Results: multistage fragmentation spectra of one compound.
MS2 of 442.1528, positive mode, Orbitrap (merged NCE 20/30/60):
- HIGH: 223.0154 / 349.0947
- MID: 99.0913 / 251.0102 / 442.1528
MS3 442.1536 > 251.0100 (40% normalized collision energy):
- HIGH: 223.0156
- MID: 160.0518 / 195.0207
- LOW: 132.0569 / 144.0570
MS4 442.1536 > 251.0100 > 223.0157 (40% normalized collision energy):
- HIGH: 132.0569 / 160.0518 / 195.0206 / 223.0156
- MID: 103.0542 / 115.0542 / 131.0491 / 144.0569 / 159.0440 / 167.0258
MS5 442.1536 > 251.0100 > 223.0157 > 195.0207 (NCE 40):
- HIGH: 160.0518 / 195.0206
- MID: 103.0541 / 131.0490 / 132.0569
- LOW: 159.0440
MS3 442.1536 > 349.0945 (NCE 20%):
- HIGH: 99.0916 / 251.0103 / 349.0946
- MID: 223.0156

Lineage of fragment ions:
C23H25ClN3O4+ -(C11H17N3)-> C12H8ClO4+ -(CO)-> C11H8ClO3+ -(CO)-> C10H8ClO2+
C23H25ClN3O4+ -(C6H7N)-> C17H18ClN2O4+
{"adduct": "[M+H]+", "formula": "C23H24ClN3O4", "smiles": "Cc1c(CC(=O)N2CCN(CCc3ccccn3)CC2)c(=O)oc2cc(O)c(Cl)cc12"}
